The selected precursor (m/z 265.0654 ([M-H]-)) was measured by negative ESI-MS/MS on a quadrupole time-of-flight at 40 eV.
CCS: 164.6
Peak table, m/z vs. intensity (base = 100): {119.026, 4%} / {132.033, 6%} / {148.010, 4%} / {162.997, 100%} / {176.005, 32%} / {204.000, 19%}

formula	C12H14N2O3S
smiles	CCOc1ccc2[nH]c(SCC(=O)OC)nc2c1
